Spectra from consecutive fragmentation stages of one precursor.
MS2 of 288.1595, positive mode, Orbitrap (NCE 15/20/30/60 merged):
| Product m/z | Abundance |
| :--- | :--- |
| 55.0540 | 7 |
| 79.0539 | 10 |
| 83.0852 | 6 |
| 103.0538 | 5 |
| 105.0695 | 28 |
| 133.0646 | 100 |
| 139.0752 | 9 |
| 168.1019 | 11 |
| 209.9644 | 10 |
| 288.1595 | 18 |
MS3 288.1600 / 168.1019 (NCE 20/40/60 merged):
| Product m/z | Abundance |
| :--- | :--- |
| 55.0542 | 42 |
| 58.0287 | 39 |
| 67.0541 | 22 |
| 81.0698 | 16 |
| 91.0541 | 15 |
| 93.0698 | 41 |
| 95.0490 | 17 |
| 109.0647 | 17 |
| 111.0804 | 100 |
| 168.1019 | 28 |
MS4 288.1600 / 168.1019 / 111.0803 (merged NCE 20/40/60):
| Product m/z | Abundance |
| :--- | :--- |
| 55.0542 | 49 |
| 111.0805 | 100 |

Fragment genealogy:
C17H22NO3+, minus C8H8O gives C9H14NO2+, minus C2H3NO gives C7H11O+
Adduct: [M+H]+
Formula: C17H21NO3
Smiles: O=C(NCc1cccc2c1OCC2)C12CCCC1OCC2
